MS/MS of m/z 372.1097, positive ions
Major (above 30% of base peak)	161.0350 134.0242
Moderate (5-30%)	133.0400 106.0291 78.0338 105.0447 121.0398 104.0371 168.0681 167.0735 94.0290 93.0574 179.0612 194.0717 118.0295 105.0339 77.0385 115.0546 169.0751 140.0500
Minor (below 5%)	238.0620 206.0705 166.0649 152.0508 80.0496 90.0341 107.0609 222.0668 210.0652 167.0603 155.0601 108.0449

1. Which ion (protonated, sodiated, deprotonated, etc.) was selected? [M+H]+
2. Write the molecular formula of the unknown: C20H13N5O3
3. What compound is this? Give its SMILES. N#Cc1cc(Oc2ccc(NC(=O)c3cn[nH]c3-c3ccco3)cc2)ccn1
4. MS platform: Bruker timsTOF Pro 2
5. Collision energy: 60 eV
6. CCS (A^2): 201.4
